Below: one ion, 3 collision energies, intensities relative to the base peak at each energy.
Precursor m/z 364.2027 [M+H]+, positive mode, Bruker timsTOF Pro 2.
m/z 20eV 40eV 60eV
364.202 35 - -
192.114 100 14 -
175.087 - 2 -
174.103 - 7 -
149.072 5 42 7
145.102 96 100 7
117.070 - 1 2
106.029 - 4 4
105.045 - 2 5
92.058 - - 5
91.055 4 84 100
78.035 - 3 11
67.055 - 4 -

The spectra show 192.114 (C10H14N3O+) as the strongest signal at low energy, with 91.055 (C7H7+) taking its place at high energy.
{"fragments": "192.114 C10H14N3O+; 149.072 C8H9N2O+; 145.102 C11H13+; 91.055 C7H7+; 78.035 C5H4N+", "formula": "C22H25N3O2", "smiles": "O=C(c1ccccn1)N1CCN(C(=O)C2(c3ccccc3)CCCC2)CC1"}
